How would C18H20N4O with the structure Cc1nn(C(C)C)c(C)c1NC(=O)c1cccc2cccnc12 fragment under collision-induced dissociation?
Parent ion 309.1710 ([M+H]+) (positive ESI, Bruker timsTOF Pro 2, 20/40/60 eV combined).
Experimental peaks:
strong:
128.0501 [C9H6N+] / 156.0454 [C10H6NO+] / 309.1719 [C18H21N4O+]
medium:
101.0392 / 249.1141 [C15H13N4+] / 267.1246 [C15H15N4O+] / 291.1609 [C18H19N4+]
weak:
154.0656
